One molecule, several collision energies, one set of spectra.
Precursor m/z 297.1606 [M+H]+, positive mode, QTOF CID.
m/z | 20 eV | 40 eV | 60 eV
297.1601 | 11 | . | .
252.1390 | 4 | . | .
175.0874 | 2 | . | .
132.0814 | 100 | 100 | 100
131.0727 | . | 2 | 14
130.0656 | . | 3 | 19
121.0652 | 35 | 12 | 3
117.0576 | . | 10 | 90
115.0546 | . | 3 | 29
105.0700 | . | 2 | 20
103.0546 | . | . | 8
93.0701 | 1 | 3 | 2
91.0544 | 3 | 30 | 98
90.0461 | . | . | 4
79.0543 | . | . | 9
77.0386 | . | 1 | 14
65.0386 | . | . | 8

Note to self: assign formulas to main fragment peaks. 132.0814 C9H10N+, 131.0727 C9H9N+, 130.0656 C9H8N+, 121.0652 C8H9O+, 117.0576 C8H7N+, 115.0546 C9H7+, 105.0700 C8H9+, 91.0544 C7H7+
Which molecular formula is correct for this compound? C18H20N2O2
Which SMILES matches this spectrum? COc1ccccc1CNC(=O)CN1CCc2ccccc21
